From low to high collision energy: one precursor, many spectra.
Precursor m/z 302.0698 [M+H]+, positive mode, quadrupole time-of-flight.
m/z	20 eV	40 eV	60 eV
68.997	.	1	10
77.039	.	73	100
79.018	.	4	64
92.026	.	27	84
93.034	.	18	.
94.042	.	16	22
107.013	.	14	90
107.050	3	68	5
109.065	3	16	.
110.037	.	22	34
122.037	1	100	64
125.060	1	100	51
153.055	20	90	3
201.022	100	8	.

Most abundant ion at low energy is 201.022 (C8H9O4S+); at high energy it is 77.039 (C6H5+).
Question: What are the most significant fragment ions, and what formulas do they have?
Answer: 201.022 C8H9O4S+; 125.060 C7H9O2+; 122.037 C7H6O2+; 109.065 C7H9O+; 107.050 C7H7O+; 94.042 C6H6O+; 93.034 C6H5O+; 92.026 C6H4O+
Question: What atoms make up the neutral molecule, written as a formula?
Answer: C12H15NO6S
Question: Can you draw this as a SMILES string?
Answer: COc1ccc(S(=O)(=O)N2CC(C(=O)O)C2)c(OC)c1
